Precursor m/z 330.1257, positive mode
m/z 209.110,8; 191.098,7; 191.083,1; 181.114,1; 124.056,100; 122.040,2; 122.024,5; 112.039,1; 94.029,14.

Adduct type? [M+H]+. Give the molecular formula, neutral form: C17H16FN3O3. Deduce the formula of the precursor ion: C17H17FN3O3+. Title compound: N-[1-(2-fluorophenyl)-2-oxopyrrolidin-3-yl]-3-hydroxy-N-methylpyridine-2-carboxamide. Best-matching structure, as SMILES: CN(C(=O)c1ncccc1O)C1CCN(c2ccccc2F)C1=O. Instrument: Bruker timsTOF Pro 2. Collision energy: 40 eV. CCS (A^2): 173.3.
